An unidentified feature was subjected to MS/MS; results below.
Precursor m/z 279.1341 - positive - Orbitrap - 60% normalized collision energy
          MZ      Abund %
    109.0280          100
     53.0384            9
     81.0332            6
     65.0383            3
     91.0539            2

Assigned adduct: [M+H]+. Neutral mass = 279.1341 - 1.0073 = 278.1268 Da.
Within 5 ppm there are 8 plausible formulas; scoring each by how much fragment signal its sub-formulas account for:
C14H18N2O4 +0.6 ppm, 100%
C12H20F2N2OS +1.4 ppm, 16%
C8H19N6O3P +4.3 ppm, 100%
Rather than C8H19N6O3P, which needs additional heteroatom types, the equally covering C14H18N2O4 is selected (+0.6 ppm, RDBE 7).
Observed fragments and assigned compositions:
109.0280 C6H5O2+, loss of C8H14N2O2
81.0332 C5H5O+, loss of C9H14N2O3
53.0384 C4H5+, loss of C10H14N2O4
Assign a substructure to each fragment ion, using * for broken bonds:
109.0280 *C(=O)c1occc1C
81.0332 *c1occc1C
Annotation: CCCN(C(=O)c1occc1C)C1CC(=O)N(C)C1=O, C14H18N2O4
Because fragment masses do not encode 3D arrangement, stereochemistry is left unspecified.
